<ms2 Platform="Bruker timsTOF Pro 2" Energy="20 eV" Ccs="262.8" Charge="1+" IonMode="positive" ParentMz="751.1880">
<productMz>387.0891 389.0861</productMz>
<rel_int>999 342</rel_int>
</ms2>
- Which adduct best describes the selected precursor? [2M+Na]+
- Suggest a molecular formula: C18H18ClFN2O3
- Ion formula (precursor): C36H36Cl2F2N4NaO6+
